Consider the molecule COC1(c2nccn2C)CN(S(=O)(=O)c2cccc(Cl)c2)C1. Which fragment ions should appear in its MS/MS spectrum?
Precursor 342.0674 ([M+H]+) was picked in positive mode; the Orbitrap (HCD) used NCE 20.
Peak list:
mass = { 107.0601, 108.0678, 134.0709, 135.0787, 139.0862, 310.0410, 342.0668 };
h = { 9, 21, 37, 86, 75, 100, 76 };
assignment = ["C6H7N2+", "C6H8N2+", "C7H8N3+", "C7H9N3+", "C7H11N2O+", "C13H13ClN3O2S+", "C14H17ClN3O3S+"]
